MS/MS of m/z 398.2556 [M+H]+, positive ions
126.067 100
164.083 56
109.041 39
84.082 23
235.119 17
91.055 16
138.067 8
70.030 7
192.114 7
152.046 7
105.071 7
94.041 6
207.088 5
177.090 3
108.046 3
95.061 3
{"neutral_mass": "397.2478", "formula": "C22H31N5O2", "fragments": "235.119 C11H15N4O2+, 164.083 C8H10N3O+, 126.067 C5H8N3O+, 109.041 C5H5N2O+, 84.082 C5H10N+", "diagnostic_ions": "91.055 = benzyl/tropylium, 84.082 = tetrahydropyridinium (piperidine type)", "rdbe": "10", "smiles": "n1ccc(OC)nc1NC1CCN(C(=O)NCC(C)(C)Cc2ccccc2)CC1", "name": "N-(2,2-dimethyl-3-phenylpropyl)-4-[(4-methoxypyrimidin-2-yl)amino]piperidine-1-carboxamide", "instrument": "Bruker timsTOF Pro 2", "collision_energy": "60 eV", "ccs": "192.6"}
